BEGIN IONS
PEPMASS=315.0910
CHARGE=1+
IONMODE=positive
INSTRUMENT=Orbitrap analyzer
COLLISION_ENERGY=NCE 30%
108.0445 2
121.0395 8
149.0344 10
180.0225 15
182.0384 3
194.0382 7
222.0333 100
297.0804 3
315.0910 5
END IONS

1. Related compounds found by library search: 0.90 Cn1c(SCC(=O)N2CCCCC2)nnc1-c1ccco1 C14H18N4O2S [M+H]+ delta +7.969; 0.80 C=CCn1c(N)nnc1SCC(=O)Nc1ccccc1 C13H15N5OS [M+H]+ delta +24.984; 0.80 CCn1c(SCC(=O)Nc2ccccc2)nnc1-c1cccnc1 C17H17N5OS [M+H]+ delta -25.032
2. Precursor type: [M+H]+
3. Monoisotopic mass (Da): 314.0837
4. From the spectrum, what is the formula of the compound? C15H14N4O2S
5. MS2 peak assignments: 297.0804 C15H13N4OS+; 222.0333 C9H8N3O2S+; 194.0382 C8H8N3OS+; 180.0225 C7H6N3OS+
6. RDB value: 11
7. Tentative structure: S(CC(=O)Nc1ccccc1)c1nnc(-c2ccco2)n1C
8. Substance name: 2-{[5-(furan-2-yl)-4-methyl-4H-1,2,4-triazol-3-yl]sulfanyl}-N-phenylacetamide
